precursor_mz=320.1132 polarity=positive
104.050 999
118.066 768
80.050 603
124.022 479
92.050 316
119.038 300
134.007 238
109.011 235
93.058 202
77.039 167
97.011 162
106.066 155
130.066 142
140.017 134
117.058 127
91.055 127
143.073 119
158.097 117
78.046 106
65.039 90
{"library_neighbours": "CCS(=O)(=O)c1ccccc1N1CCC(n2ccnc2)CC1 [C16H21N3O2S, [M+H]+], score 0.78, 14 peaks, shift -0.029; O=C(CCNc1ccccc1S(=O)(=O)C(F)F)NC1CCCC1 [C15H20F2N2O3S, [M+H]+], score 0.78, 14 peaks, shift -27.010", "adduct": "[M+H]+", "formula": "C14H19F2NO3S", "smiles": "O=S(=O)(c1ccccc1NCC(O)C1CCCC1)C(F)F", "instrument": "Bruker timsTOF Pro 2", "collision_energy": "60 eV", "ccs": "168.3"}
